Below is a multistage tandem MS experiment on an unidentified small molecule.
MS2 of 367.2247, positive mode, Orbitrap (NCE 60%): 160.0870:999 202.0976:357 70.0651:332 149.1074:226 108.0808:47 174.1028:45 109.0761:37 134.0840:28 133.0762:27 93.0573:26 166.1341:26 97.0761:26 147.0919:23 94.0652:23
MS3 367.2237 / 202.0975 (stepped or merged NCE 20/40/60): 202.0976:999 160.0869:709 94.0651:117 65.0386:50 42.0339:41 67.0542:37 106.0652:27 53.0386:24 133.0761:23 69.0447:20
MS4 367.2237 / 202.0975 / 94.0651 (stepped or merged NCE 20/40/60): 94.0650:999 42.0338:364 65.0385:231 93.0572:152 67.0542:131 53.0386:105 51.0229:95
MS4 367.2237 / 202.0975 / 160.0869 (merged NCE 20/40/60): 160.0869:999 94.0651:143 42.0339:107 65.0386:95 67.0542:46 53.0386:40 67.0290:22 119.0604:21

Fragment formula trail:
C20H27N6O+, minus C9H15N3 gives C11H12N3O+, minus C5H4N2O gives C6H8N+
C20H27N6O+, minus C9H15N3 gives C11H12N3O+, minus C2H2O gives C9H10N3+
Q: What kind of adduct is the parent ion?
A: [M+H]+
Q: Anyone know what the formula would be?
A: C20H26N6O
Q: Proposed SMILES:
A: C(=O)(CCc1c(C)nc2ccnn2c1C)N1CCCC1c1c(C)n[nH]c1C
